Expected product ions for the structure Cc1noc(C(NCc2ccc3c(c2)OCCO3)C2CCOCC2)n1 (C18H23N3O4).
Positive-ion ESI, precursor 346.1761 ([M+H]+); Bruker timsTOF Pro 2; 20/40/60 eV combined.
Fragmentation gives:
77.039   73 = C6H5+;
91.055   23 = C7H7+;
93.070   26 = C7H9+;
105.034   38 = C7H5O+;
121.065   48 = C8H9O+;
123.045   71 = C7H7O2+;
149.061   1000 = C9H9O2+
Collision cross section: 180.5
